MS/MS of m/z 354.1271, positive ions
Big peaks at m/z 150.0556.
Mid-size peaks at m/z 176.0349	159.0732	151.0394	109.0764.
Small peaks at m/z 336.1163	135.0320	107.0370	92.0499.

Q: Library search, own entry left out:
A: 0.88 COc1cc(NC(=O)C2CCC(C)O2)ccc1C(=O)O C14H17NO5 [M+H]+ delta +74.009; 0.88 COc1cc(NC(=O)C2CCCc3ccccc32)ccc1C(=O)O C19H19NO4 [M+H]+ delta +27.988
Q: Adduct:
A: [M+H]+
Q: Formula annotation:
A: C16H17F2N3O4
Q: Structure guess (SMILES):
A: COc1cc(NC(=O)Cc2c(C)nn(C(F)F)c2C)ccc1C(=O)O
Q: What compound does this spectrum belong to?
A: 4-{2-[1-(difluoromethyl)-3,5-dimethyl-1H-pyrazol-4-yl]acetamido}-2-methoxybenzoic acid
Q: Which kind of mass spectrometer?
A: Bruker timsTOF Pro 2
Q: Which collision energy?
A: 40 eV
Q: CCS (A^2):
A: 184.7
